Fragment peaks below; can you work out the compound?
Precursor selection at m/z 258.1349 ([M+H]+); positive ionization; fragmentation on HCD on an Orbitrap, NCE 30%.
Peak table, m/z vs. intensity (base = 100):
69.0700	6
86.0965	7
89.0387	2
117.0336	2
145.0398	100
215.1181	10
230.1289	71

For [M+H]+ the neutral molecule weighs 258.1349 - 1.0073 = 257.1276.
5 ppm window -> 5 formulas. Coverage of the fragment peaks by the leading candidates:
C13H15N5O -0.1 ppm, 100%
C13H23NS2 +1.7 ppm, 7%
C10H16FN5O2 -4.6 ppm, 48%
C8H15F4N5 +4.9 ppm, 7%
The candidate C13H15N5O wins on explained fragment intensity; error -0.1 ppm, RDBE 9.
Which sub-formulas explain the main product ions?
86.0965 C5H12N+, loss of C8H4N4O
69.0700 C5H9+, loss of C8H7N5O
Explained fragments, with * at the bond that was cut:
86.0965 *N1CCCC1C
69.0700 *CCCC(*)C
Record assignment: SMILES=CC1CCCN1C(=O)c1ccc(-c2nn[nH]n2)cc1; formula=C13H15N5O
